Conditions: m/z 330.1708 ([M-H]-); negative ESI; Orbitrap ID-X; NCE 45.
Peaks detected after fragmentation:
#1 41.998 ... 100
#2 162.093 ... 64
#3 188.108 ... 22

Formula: C19H25NO4
Smiles: CC(C)c1ccccc1C(=O)NC1CCOC2(C1)CC(C(=O)O)C2
